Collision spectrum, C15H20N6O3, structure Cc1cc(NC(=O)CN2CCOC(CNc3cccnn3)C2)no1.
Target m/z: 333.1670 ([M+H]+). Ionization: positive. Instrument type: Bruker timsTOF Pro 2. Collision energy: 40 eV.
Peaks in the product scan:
LARGE:
134.0720 [C7H8N3+]
MEDIUM:
107.0610 [C6H7N2+]; 108.0563 [C5H6N3+]; 112.0763 [C6H10NO+]; 152.0827 [C7H10N3O+]; 207.1245 [C10H15N4O+]
SMALL:
99.0558 [C4H7N2O+]; 132.0559 [C7H6N3+]
